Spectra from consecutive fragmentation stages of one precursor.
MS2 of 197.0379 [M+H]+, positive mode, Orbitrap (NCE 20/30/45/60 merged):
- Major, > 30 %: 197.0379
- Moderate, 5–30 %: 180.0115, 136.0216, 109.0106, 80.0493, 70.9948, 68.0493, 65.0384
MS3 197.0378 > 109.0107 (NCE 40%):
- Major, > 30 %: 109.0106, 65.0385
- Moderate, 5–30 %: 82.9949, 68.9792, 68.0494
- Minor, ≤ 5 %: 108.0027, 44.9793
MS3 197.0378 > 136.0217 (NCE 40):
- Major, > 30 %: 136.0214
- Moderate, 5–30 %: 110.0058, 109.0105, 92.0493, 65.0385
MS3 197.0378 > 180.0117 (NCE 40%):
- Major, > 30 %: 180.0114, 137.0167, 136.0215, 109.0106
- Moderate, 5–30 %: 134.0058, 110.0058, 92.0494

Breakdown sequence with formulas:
C8H9N2O2S+ -(CH3NO2)-> C7H6NS+
C8H9N2O2S+ -(H3N)-> C8H6NO2S+
{"formula": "C8H8N2O2S", "name": "1,3-dimethyl-1H-thieno[2,3-c]pyrazole-5-carboxylic acid", "smiles": "Cc1nn(C)c2sc(C(=O)O)cc12"}
